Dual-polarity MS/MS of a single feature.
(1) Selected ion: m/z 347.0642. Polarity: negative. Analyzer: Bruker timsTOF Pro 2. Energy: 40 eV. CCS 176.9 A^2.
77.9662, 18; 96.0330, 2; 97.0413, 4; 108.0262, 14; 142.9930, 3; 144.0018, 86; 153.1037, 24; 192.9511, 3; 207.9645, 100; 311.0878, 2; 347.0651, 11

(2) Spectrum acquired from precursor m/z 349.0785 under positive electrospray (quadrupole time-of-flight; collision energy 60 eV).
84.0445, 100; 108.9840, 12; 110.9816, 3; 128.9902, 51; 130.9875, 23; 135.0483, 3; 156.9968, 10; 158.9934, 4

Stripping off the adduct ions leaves 348.0715 from 347.0642 as [M-H]-; 348.0712 from 349.0785 as [M+H]+.
Question: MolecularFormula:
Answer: C14H18ClFN2O3S
Question: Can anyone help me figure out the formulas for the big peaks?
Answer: from the [M+H]+ precursor, 128.9902 C6H3ClF+, 108.9840 C6H2Cl+, 84.0445 C4H6NO+
Question: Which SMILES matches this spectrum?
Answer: CC(C)(C)N1CC(NS(=O)(=O)c2cc(F)ccc2Cl)CC1=O
